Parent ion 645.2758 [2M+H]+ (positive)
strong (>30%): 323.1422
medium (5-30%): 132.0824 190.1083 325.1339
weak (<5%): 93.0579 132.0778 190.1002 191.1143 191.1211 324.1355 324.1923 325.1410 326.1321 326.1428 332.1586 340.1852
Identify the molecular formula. C16H22N2O3S. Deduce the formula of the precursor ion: C32H45N4O6S2+. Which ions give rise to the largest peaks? 323.1422 C16H23N2O3S+, 132.0824 C9H10N+. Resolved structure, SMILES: O=C(CS(=O)(=O)C1CCCC1)N1CCCC1c1ccncc1. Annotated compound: 2-(cyclopentanesulfonyl)-1-[2-(pyridin-4-yl)pyrrolidin-1-yl]ethan-1-one. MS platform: Bruker timsTOF Pro 2. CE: stepped 20/40/60 eV.
